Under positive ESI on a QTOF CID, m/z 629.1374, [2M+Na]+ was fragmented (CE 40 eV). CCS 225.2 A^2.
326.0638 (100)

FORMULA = C15H13NO6
PRECURSOR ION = C30H26N2NaO12+
FRAGMENTS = 326.0638 C15H13NNaO6+
